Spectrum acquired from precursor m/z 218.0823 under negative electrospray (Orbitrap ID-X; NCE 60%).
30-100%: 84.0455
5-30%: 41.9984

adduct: [M-H]-
candidate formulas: C12H13NO3 (+0.2 ppm), C10H15F2NS (+1.1 ppm), C6H14N5O2P (+4.9 ppm); 4 CHNOPSFCl formulas within 5 ppm
formula: C12H13NO3
precursor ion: C12H12NO3-
diagnostic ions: 41.9984 = cyanate
smiles: O=C(O)c1cccc(CN2CCCC2=O)c1
